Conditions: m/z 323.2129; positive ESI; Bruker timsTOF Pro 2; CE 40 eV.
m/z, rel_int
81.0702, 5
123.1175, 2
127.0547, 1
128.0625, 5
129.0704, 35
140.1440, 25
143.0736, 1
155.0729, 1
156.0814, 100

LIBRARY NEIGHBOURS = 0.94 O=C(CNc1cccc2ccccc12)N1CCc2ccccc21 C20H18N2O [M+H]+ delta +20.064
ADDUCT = [M+H]+
FORMULA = C21H26N2O
FRAGMENTS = 156.0814 C11H10N+; 140.1440 C9H18N+; 129.0704 C10H9+; 128.0625 C10H8+; 81.0702 C6H9+
SMILES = C12CCCCC1CCCN2C(=O)CNc1cccc2ccccc12
